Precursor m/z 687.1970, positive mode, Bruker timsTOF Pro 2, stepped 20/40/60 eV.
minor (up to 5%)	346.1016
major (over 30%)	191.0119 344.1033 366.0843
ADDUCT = [2M+H]+
FORMULA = C15H13F4N3O2
SMILES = Cc1noc(C2CCN(C(=O)c3cccc(C(F)(F)F)c3F)C2)n1
NAME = 5-{1-[2-fluoro-3-(trifluoromethyl)benzoyl]pyrrolidin-3-yl}-3-methyl-1,2,4-oxadiazole
